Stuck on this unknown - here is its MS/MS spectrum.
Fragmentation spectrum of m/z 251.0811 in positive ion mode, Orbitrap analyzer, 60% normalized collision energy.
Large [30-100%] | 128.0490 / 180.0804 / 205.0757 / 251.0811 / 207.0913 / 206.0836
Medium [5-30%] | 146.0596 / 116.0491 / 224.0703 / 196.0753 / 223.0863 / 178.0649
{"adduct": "[M+H]+", "formula": "C15H10N2O2", "smiles": "O=C(O)c1cc(-c2cccnc2)nc2ccccc12"}
